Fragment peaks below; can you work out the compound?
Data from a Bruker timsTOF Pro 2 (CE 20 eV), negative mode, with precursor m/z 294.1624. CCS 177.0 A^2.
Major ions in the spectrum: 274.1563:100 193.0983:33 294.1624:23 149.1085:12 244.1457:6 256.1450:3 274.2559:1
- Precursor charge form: [M-H]-
- Which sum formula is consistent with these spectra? C15H22FN3O2
- Please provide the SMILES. O=C(c1cc(C2CCCCC2)n[nH]1)N1CC(F)CC1CO
